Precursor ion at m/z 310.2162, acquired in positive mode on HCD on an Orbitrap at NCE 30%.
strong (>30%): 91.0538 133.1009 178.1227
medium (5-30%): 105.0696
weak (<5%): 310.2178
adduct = [M+H]+
formula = C21H27NO
precursor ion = C21H28NO+
fragments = 178.1227 C11H16NO+, 133.1009 C10H13+, 91.0538 C7H7+
rdbe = 9
smiles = CC(C)C(NC(=O)C(c1ccccc1)C(C)C)c1ccccc1
